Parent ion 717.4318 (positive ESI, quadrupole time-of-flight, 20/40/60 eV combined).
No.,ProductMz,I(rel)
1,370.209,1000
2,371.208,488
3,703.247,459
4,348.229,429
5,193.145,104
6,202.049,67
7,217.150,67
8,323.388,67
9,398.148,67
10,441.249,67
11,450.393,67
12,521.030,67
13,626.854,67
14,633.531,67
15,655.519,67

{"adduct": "[2M+Na]+", "formula": "C19H29N3O3", "smiles": "CC(C)(C)C(NC(N)=O)C(=O)N1CCC(COc2ccccc2)CC1"}
